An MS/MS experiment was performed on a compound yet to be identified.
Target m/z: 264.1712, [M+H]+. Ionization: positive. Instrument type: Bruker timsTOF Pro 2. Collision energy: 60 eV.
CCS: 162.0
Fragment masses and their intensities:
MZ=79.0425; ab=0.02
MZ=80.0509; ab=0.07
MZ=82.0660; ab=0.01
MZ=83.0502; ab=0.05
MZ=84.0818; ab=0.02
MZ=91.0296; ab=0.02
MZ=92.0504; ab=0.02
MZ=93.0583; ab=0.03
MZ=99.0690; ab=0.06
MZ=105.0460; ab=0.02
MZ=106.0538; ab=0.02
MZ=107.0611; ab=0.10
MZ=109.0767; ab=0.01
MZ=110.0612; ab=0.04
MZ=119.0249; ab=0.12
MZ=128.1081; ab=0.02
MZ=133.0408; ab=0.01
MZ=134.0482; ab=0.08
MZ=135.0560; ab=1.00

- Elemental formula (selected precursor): C14H22N3O2+
- Which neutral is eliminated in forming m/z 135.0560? C7H15NO
- Write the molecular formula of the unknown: C14H21N3O2
- Tentative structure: N(CC)(CC1CCCO1)C(=O)Nc1ccncc1C
